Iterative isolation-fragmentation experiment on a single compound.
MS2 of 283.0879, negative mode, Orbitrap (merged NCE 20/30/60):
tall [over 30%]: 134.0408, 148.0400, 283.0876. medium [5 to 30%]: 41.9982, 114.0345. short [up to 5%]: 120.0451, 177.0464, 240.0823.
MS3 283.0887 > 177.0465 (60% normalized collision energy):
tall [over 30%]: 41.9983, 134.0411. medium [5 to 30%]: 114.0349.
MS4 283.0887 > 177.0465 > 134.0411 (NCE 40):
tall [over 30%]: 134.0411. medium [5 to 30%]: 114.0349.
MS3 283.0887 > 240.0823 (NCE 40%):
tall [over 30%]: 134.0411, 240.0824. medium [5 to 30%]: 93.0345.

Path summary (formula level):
C16H12FN2O2- -(C7H6O)-> C9H6FN2O- -(CHNO)-> C8H5FN-
C16H12FN2O2- -(CHNO)-> C15H11FNO-
Question: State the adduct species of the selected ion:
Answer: [M-H]-
Question: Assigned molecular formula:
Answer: C16H13FN2O2
Question: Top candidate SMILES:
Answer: O=C(NCc1cccc(O)c1)c1cc2cc(F)ccc2[nH]1
